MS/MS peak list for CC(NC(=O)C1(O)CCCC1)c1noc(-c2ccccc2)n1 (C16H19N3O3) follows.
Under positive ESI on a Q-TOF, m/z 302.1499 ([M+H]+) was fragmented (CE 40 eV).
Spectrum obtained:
65.039 3 C5H5+
67.055 23 C5H7+
77.039 19 C6H5+
85.065 22 C5H9O+
95.050 24 C6H7O+
104.049 4
105.034 100
173.072 44 C10H9N2O+
